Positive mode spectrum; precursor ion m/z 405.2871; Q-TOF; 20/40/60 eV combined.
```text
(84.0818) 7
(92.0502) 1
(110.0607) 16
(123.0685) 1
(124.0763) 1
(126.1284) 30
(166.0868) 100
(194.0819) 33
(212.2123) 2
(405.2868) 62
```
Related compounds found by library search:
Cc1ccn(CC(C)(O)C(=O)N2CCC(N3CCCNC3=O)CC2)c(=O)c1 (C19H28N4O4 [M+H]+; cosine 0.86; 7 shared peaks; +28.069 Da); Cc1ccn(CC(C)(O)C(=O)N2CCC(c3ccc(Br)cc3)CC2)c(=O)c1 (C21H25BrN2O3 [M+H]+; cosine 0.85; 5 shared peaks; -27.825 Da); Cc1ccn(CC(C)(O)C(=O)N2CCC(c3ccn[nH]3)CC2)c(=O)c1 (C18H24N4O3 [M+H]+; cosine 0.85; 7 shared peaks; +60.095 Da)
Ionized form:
[M+H]+
MolecularFormula:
C22H36N4O3
Label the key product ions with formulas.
194.0819 C10H12NO3+, 166.0868 C9H12NO2+, 126.1284 C8H16N+
Loss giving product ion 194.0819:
C12H25N3
Substructure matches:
amide; alcohol; tertiary amine; pyridine; piperidine; piperazine
Which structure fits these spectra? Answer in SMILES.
Cc1ccn(CC(C)(O)C(=O)N2CCN(C3CCN(C(C)C)CC3)CC2)c(=O)c1
